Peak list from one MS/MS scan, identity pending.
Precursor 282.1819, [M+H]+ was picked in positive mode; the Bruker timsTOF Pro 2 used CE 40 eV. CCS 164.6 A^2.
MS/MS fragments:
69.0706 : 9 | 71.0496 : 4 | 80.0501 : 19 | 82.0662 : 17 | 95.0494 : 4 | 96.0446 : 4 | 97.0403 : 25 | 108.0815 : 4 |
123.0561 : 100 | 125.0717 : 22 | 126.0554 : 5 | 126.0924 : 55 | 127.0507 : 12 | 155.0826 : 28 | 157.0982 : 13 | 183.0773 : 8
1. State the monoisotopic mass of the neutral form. 281.1739
2. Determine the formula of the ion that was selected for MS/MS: C14H24N3O3+
3. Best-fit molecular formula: C14H23N3O3
4. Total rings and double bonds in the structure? 5
5. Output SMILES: CN(C(=O)N1CCC2OCC(=O)NC2C1)C1CCCC1
6. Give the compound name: N-cyclopentyl-N-methyl-3-oxo-octahydro-2H-pyrido[4,3-b][1,4]oxazine-6-carboxamide
